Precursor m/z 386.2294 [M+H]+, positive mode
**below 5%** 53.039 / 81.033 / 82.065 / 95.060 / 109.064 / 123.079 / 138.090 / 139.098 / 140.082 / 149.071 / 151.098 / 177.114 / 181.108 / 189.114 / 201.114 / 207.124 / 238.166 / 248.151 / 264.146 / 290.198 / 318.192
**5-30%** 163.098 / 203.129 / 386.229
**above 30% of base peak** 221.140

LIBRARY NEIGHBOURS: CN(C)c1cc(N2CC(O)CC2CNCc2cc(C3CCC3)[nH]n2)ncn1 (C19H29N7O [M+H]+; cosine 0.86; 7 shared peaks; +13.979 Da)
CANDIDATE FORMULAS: C19H27N7O2 (-1.3 ppm), C16H36NO7P (-2.1 ppm), C16H36FN3O2S2 (-3.0 ppm); 27 CHNOPSFCl formulas within 5 ppm
FORMULA: C19H27N7O2
SMILES: CN(C)c1cc(N2CC(O)CC2CNC(=O)C2CC(n3ccnc3)C2)ncn1
INSTRUMENT: Orbitrap ID-X
COLLISION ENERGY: NCE 20/45/60 merged
